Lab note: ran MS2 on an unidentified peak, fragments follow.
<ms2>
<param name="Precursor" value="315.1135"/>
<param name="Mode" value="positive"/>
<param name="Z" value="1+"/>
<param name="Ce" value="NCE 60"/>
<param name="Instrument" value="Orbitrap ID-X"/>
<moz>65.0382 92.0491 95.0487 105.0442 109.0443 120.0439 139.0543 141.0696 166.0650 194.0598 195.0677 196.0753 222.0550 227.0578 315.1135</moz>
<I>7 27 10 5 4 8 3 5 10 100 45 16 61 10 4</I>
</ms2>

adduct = [M+H]+
neutral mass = 314.1055
precursor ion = C20H15N2O2+
formula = C20H14N2O2
smiles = O=C(Nc1ccccc1)c1ccc(-c2nc3ccccc3o2)cc1
name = 4-(1,3-benzoxazol-2-yl)-N-phenylbenzamide
